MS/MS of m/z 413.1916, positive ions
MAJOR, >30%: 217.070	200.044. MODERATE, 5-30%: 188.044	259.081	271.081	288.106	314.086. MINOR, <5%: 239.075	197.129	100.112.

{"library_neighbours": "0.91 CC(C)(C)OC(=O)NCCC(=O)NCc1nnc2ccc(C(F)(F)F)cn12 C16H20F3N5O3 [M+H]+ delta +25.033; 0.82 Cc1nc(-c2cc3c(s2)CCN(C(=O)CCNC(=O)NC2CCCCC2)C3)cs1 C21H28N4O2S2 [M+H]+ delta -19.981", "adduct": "[M+H]+", "neutral_mass": "412.1835", "formula": "C18H23F3N6O2", "fragments": "314.086 C12H11F3N5O2+; 288.106 C11H13F3N5O+; 271.081 C11H10F3N4O+; 259.081 C10H10F3N4O+; 217.070 C8H8F3N4+; 200.044 C8H5F3N3+; 188.044 C7H5F3N3+", "smiles": "N(C(=O)NCCC(=O)NCc1nnc2ccc(C(F)(F)F)cn12)C1CCCCC1", "instrument": "Bruker timsTOF Pro 2", "collision_energy": "40 eV", "ccs": "196.8"}
